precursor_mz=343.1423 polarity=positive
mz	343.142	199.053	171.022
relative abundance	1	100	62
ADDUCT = [M+H]+
FORMULA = C16H23ClN2O4
FRAGMENTS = 171.022 C8H8ClO2+
NAME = (2R,3S)-4-[(3-chloro-4-ethoxy-5-methoxyphenyl)methyl]-2-methylmorpholine-3-carboxamide
SMILES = CCOc1c(Cl)cc(CN2CCOC(C)C2C(N)=O)cc1OC
INSTRUMENT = Bruker timsTOF Pro 2
COLLISION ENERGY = 20 eV
CCS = 181.8
